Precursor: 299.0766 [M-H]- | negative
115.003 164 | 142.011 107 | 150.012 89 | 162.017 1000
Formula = C12H11F3N4O2
Fragments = 162.017 C6H3F3NO-, 142.011 C6H2F2NO-
Rdbe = 8
Smiles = O=C(NCCOc1ccc(C(F)(F)F)cn1)c1cc[nH]n1
Instrument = Bruker timsTOF Pro 2
Collision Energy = 40 eV
Ccs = 225.5
